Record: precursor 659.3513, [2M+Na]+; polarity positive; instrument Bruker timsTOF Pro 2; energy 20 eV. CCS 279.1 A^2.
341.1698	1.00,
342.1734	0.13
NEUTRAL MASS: 318.1804
FORMULA: C15H22N6O2
